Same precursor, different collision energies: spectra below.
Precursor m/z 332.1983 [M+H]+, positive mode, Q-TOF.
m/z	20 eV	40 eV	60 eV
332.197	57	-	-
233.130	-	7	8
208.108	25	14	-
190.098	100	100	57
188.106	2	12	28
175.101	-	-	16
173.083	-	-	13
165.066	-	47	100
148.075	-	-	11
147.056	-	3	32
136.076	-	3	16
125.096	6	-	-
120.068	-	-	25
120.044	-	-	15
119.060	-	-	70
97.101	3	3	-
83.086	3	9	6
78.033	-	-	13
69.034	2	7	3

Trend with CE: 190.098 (C10H12N3O+) dominant early, 165.066 (C8H9N2O2+) dominant late.
{"formula": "C18H25N3O3", "smiles": "c1cc(C(=O)O)cnc1N1CCN(C(=O)C2CC2C(C)(C)C)CC1"}
